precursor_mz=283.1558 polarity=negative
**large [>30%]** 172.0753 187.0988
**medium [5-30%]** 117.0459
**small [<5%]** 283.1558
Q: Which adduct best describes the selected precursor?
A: [M-H]-
Q: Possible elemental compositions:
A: C12H25FO6 (-1.5 ppm), C16H20N4O (-2.2 ppm), C11H20F4N4 (+2.3 ppm), C9H17FN10 (+3.2 ppm); 9 CHNOPSFCl formulas within 5 ppm
Q: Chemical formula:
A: C16H20N4O
Q: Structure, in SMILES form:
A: c1(-c2ccccc2NC(=O)C2CCCC2)n[nH]c(CC)n1
Q: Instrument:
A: Orbitrap ID-X, MSn scans merged into one pseudo-MS2
Q: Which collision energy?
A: merged NCE 20/40/45/60
